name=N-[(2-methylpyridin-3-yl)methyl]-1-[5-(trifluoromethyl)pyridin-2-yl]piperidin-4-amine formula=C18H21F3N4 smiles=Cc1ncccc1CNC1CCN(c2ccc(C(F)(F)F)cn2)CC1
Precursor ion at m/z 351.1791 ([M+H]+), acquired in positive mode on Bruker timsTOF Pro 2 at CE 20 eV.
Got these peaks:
106.0656 17
108.0812 31
175.0481 9
229.0954 23
246.1225 2
331.1733 100
351.1798 21
Collision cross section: 177.7
